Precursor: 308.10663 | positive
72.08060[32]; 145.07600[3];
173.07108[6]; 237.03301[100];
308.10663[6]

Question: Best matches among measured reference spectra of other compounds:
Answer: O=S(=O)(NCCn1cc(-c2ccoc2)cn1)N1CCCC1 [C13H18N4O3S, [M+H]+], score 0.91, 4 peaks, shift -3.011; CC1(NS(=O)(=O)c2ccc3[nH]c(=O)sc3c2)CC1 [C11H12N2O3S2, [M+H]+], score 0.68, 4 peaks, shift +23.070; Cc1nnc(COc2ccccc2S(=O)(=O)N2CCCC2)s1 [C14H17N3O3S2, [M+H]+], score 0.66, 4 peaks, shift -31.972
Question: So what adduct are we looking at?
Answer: [M+H]+
Question: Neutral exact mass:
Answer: 307.0991
Question: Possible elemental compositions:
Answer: C14H17N3O3S (+0.9 ppm), C11H18FN3O4S (-2.8 ppm), C12H22NO4PS (-4.4 ppm); 24 CHNOPSFCl formulas within 5 ppm
Question: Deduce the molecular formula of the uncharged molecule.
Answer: C14H17N3O3S
Question: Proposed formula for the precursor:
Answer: C14H18N3O3S+
Question: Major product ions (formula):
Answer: 237.03301 C10H9N2O3S+, 173.07108 C10H9N2O+, 72.08060 C4H10N+
Question: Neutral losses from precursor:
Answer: C4H9N (pyrrolidine) to 237.03301
Question: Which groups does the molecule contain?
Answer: sulfonamide; pyridine; pyrrolidine; furan
Question: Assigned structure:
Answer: O=S(=O)(NCc1ccc(-c2ccco2)nc1)N1CCCC1
Question: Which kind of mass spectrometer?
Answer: Orbitrap ID-X
Question: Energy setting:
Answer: 30% (normalized)
